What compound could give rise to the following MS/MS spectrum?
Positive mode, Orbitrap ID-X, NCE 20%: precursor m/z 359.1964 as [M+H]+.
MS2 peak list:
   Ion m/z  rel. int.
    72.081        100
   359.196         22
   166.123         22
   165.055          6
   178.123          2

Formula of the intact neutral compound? C20H26N2O4
Structure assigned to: Itopride
Proposed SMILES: COc1ccc(C(=O)NCc2ccc(OCCN(C)C)cc2)cc1OC
